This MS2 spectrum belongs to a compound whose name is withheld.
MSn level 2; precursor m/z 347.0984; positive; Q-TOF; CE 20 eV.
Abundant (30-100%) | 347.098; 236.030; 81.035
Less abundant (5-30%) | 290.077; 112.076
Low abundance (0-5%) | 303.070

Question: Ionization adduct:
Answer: [M+H]+
Question: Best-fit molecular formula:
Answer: C16H15FN4O2S
Question: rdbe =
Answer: 11
Question: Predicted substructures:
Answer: urea; benzene ring; furan; aryl fluoride
Question: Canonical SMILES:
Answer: CN(Cc1ccco1)C(=O)Nc1nnc(Cc2cccc(F)c2)s1
Question: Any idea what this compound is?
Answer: 1-{5-[(3-fluorophenyl)methyl]-1,3,4-thiadiazol-2-yl}-3-[(furan-2-yl)methyl]-3-methylurea
